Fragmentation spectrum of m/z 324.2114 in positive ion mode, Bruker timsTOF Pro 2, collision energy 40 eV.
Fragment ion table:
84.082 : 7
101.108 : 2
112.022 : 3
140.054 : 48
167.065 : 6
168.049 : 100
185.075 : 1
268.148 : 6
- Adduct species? [M+H]+
- Neutral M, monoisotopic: 323.2031
- Looking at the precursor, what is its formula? C17H30N3OS+
- Annotated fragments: 268.148 C13H22N3OS+; 168.049 C8H10NOS+; 167.065 C8H11N2S+; 140.054 C7H10NS+; 84.082 C5H10N+
- Composition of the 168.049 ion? C8H10NOS+
- Detected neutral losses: C4H8 (butene) to 268.148
- Which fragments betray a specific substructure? 84.082 = tetrahydropyridinium (piperidine type)
- Anyone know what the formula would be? C17H29N3OS
- RDBE: 5
- Functional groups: amide, tertiary amine, piperidine, thiazole
- Proposed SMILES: C1CC(NC(=O)CCCc2csc(C)n2)CCN1C(C)(C)C
- Compound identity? N-(1-tert-butylpiperidin-4-yl)-4-(2-methyl-1,3-thiazol-4-yl)butanamide
